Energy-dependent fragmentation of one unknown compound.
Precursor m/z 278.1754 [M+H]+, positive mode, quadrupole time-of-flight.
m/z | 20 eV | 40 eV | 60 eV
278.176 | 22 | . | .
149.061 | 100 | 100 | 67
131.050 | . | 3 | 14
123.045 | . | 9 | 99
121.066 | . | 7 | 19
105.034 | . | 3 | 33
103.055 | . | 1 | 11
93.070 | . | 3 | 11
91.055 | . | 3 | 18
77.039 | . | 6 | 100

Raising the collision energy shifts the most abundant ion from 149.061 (C9H9O2+) to 77.039 (C6H5+).
Identify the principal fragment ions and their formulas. 149.061 C9H9O2+; 131.050 C9H7O+; 123.045 C7H7O2+; 121.066 C8H9O+; 105.034 C7H5O+; 103.055 C8H7+; 93.070 C7H9+; 91.055 C7H7+
Proposed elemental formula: C16H23NO3
Canonical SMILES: CCOC1CCCN(Cc2ccc3c(c2)OCCO3)C1
